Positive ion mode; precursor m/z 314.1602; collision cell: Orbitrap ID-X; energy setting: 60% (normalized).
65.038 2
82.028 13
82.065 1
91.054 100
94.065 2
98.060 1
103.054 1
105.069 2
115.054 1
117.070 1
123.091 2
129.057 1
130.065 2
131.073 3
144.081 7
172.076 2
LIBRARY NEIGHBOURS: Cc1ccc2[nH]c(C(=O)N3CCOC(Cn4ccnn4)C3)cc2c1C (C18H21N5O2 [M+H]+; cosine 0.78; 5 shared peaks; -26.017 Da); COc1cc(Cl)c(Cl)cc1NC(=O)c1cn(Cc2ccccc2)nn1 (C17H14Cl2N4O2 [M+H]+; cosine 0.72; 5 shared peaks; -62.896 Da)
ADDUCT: [M+H]+
CANDIDATE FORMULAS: C13H25F2NO3S (+1.9 ppm), C16H19N5O2 (-3.0 ppm), C9H24N5O5P (+4.5 ppm); 13 CHNOPSFCl formulas within 5 ppm
FORMULA: C16H19N5O2
FRAGMENTS: 144.081 C10H10N+, 91.054 C7H7+, 82.028 C4H4NO+
RDBE: 10
GROUPS: amide; lactam; benzene ring
SMILES: Cn1cc(C(=O)NCC2CC(=O)N(Cc3ccccc3)C2)nn1
